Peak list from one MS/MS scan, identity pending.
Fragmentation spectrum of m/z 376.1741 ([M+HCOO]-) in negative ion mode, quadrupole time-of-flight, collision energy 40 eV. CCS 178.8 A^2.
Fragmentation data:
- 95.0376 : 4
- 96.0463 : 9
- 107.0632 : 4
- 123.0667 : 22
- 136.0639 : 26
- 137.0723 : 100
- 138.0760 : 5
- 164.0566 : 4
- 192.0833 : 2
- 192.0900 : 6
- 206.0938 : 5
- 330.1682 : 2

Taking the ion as [M+HCOO]-, the neutral mass is 376.1741 - 44.9982 = 331.1759 Da.
formula_candidates=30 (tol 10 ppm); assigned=C15H21N7O2; error=+0.7 ppm; rdbe=9
Breaking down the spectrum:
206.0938 C10H12N3O2-, loss of C6H10N4O2
192.0900 C8H10N5O-, loss of C8H12N2O3
164.0566 C6H6N5O-, loss of C10H16N2O3
137.0723 C7H9N2O-, loss of C9H13N5O3
136.0639 C5H6N5-, loss of C11H16N2O4
96.0463 C5H6NO-, loss of C11H16N6O3
95.0376 C3H3N4-, loss of C13H19N3O4
Confirmed: Cc1n[nH]c(C)c1C1COCCN1C(=O)c1nc2n(n1)CCCN2 (C15H21N7O2).
